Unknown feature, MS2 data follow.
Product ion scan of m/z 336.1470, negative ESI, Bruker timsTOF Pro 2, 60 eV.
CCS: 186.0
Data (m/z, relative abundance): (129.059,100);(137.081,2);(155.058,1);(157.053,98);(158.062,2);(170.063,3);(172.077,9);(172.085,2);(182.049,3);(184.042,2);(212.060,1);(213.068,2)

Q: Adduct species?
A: [M-H]-
Q: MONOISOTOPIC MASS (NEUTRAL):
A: 337.1539
Q: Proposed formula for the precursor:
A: C18H18N5O2-
Q: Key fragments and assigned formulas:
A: 172.077 C11H10NO-, 129.059 C9H7N-
Q: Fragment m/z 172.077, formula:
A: C11H10NO-
Q: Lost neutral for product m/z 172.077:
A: C7H8N4O
Q: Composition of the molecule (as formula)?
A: C18H19N5O2
Q: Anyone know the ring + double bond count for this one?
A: 12
Q: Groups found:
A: amide; methoxy; benzene ring; pyrimidine
Q: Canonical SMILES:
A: COc1cccc(-c2c[nH]cc2C(=O)NCCNc2ncccn2)c1
